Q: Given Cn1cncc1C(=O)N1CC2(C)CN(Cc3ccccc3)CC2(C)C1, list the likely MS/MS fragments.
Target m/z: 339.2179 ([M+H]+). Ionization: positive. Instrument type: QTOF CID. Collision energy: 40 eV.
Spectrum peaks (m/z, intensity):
339.2185|15% C20H27N4O+
257.1665|4% C16H21N2O+
206.1298|3% C11H16N3O+
204.1140|2% C11H14N3O+
199.0875|8% C12H11N2O+
186.1280|7% C13H16N+
173.1083|9%
109.0405|15% C5H5N2O+
108.0810|3% C7H10N+
96.0816|6% C6H10N+
91.0550|100% C7H7+
CCS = 187.5
